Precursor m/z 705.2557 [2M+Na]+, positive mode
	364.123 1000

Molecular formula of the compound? C19H17F2N3O. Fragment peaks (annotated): 364.123 C19H17F2N3NaO+. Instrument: Bruker timsTOF Pro 2. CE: 40 eV. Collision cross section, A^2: 251.3.
